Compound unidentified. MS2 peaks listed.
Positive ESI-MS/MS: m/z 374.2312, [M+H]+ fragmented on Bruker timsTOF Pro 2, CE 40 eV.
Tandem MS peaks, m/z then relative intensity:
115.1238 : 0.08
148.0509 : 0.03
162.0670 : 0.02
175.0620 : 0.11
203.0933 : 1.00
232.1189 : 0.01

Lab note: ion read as [M+H]+, so M = 374.2312 - 1.0073 = 373.2239 Da.
Mass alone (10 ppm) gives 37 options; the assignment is C18H27N7O2, error +3.5 ppm, RDBE 9.
Identify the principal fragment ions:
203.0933 C10H11N4O+, loss of C8H17N3O
175.0620 C8H7N4O+, loss of C10H21N3O
148.0509 C7H6N3O+, loss of C11H22N4O
115.1238 C6H15N2+, loss of C12H13N5O2
Suggested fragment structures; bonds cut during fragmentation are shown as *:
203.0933 *C(=O)c1cn(C)nc1-c1cnn(CC)c1
175.0620 *C(=O)c1cn(C)nc1-c1cnn(*)c1
115.1238 *N1CCN(CC)CC1
Formula C18H27N7O2 - structure CCN1CCN(C(=O)CNC(=O)c2cn(C)nc2-c2cnn(CC)c2)CC1.
